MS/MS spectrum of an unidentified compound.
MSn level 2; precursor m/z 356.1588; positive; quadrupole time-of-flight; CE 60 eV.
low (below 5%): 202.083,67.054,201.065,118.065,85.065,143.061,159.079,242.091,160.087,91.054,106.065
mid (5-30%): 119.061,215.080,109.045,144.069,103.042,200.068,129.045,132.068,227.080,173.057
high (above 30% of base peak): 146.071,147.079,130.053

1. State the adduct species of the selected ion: [M+H]+
2. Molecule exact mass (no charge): 355.1508
3. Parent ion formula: C17H21F3N3O2+
4. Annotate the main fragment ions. 200.068 C10H9F3N+; 146.071 C8H8N3+; 130.053 C8H6N2+; 119.061 C7H7N2+; 103.042 C7H5N+
5. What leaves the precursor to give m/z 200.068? C7H12N2O2
6. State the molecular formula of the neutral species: C17H20F3N3O2
7. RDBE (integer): 8
8. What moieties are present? aniline nitrogen; benzene ring; trifluoromethyl
9. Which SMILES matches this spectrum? c1(CCC(F)(F)F)ccc(NCc2noc(C3CCOCC3)n2)cc1
